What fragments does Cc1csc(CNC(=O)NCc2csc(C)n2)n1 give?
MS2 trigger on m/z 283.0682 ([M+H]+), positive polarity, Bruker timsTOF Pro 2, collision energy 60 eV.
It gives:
msms = {112.022: (100, "C5H6NS+"), 70.995: 57, 72.003: 38, 68.050: 8, 85.011: 6, 114.018: 4}
